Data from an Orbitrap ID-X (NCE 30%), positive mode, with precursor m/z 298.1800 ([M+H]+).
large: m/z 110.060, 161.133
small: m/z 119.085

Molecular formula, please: C19H23NO2. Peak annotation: 161.133 C12H17+, 110.060 C6H8NO+. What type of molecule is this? Prenol lipids / Monoterpenoids. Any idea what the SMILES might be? CC(C)Cc1ccc(C(C)C(=O)OCc2ccccn2)cc1. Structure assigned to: ibuprofen piconol.
